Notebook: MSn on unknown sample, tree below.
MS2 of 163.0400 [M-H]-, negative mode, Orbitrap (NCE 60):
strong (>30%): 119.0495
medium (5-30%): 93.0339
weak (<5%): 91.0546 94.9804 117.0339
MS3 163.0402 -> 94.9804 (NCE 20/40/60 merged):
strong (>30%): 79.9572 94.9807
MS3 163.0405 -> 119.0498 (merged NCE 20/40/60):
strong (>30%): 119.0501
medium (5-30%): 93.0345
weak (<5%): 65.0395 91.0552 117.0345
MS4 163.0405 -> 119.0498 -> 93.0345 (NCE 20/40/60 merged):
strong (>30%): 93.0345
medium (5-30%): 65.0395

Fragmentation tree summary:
C9H7O3- -(CO2)-> C8H7O- -(C2H2)-> C6H5O-
Formula: C9H8O3
Np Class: Shikimates and Phenylpropanoids > Phenylpropanoids (C6-C3) > Cinnamic acids and derivatives
Name: p-coumaric acid
Smiles: O=C(O)C=Cc1ccc(O)cc1
